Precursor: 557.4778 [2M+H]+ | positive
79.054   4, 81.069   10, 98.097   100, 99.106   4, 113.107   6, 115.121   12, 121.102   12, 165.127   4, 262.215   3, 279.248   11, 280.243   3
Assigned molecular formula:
C17H30N2O
For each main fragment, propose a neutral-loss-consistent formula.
165.127 C11H17O+; 121.102 C9H13+; 113.107 C6H13N2+; 98.097 C6H12N+; 81.069 C6H9+
Structural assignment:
C(CC(=O)N1CCC(C)C(N)C1)(C1CCC1)C1CCC1
Compound:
rac-1-[(3R,4R)-3-amino-4-methylpiperidin-1-yl]-3,3-dicyclobutylpropan-1-one
Instrument:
Bruker timsTOF Pro 2
Which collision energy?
60 eV
Collision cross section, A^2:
244.1
